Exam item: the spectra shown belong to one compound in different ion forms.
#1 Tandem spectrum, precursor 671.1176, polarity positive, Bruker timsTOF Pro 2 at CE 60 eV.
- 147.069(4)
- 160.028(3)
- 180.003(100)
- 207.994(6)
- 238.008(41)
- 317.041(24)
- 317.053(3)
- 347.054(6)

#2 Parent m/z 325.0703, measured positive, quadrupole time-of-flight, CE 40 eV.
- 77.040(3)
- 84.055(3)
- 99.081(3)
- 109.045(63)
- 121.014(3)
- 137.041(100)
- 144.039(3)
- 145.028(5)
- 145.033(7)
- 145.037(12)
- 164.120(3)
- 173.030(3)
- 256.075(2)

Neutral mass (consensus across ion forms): 324.0642 from 671.1176 as [2M+Na]+; 324.0630 from 325.0703 as [M+H]+
formula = C16H14F2O3S
fragments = from the [M+H]+ precursor, 145.028 C9H5O2+, 109.045 C7H6F+
smiles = O=S(Cc1ccccc1F)Cc1cc(F)cc2c1OCOC2
